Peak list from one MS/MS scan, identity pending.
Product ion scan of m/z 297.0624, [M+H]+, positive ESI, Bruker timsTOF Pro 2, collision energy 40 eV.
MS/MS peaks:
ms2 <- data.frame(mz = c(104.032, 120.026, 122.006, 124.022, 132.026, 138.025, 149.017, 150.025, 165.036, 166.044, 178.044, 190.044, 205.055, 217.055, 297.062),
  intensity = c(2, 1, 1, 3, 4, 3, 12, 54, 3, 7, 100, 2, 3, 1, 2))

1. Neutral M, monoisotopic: 296.0543
2. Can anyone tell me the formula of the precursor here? C12H11F2N4OS+
3. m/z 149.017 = C7H5N2S+
4. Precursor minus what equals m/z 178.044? C4H3F2NO
5. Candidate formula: C12H10F2N4OS
6. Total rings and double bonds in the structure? 9
7. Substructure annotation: aniline nitrogen; thiophene; pyrimidine
8. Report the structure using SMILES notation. Cc1csc2ncnc(NCc3cc(C(F)F)on3)c12
